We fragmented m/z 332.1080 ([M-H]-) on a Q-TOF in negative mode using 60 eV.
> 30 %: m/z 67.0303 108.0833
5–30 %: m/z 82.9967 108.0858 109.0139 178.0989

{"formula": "C16H19N3O3S", "fragments": "178.0989 C9H12N3O-, 82.9967 C4H3S-, 67.0303 C3H3N2-", "rdbe": "9", "smiles": "O=C(O)CC(NC(=O)c1ccnn1C1CCCC1)c1cccs1", "name": "3-[(1-cyclopentyl-1H-pyrazol-5-yl)formamido]-3-(thiophen-2-yl)propanoic acid"}
